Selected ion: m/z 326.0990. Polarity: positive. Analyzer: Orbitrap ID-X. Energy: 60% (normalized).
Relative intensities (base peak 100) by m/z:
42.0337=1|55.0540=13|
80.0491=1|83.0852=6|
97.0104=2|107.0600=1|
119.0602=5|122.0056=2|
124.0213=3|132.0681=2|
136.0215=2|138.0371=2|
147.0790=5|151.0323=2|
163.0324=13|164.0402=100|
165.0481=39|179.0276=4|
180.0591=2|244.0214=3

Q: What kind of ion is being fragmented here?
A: [M+H]+
Q: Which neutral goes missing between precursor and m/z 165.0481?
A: C6H11NO2S
Q: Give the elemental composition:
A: C14H19N3O2S2
Q: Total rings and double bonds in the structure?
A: 7
Q: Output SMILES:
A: Cn1nccc1-c1csc(S(=O)(=O)NC2CCCCC2)c1
Q: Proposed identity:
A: N-CYCLOHEXYL-4-(1-METHYL-1H-PYRAZOL-5-YL)THIOPHENE-2-SULFONAMIDE
